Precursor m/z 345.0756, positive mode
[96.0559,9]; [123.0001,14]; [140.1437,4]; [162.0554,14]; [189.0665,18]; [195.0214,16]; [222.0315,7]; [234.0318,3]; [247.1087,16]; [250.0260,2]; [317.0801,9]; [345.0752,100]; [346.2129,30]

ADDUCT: [M+H]+
CANDIDATE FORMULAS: C16H13ClN4O3 (+2.1 ppm), C16H15F3O3S (-3.1 ppm), C11H14Cl2N8O (+4.5 ppm), C13H17ClN4O3S (-7.7 ppm); 119 CHNOPSFCl formulas within 10 ppm
FORMULA: C16H13ClN4O3
NEUTRAL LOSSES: CO (carbon monoxide) to 317.0801
GROUPS: amide; benzene ring; aryl chloride
SMILES: c12ccc(Cl)cc1c(=O)cc(C(=O)N1CCn3c(C)nnc3C1)o2
INSTRUMENT: Bruker timsTOF Pro 2
COLLISION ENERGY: stepped 20/40/60 eV
CCS: 187.7
